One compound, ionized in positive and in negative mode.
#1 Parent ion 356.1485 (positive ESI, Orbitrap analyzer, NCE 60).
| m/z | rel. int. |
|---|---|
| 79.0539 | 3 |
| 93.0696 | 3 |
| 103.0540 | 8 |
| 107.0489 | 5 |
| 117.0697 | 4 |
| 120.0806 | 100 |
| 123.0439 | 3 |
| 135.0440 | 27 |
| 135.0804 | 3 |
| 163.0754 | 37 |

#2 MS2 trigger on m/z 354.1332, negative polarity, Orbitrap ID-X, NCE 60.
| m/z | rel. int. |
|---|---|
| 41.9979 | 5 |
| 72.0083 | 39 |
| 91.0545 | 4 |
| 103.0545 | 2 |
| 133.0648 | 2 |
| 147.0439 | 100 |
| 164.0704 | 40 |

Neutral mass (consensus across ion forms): 355.1412 from 356.1485 as [M+H]+; 355.1405 from 354.1332 as [M-H]-
Question: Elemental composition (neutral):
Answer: C20H21NO5
Question: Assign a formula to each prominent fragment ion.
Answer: from the [M+H]+ precursor, 163.0754 C10H11O2+; 135.0440 C8H7O2+; 120.0806 C8H10N+; 107.0489 C7H7O+; 103.0540 C8H7+
Question: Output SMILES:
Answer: O=C(Cc1ccc2c(c1)OCCCO2)NC(Cc1ccccc1)C(=O)O
